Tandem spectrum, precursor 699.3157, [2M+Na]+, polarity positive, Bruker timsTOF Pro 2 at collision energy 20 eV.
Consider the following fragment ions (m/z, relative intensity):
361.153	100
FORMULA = C20H22N2O3
FRAGMENTS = 361.153 C20H22N2NaO3+
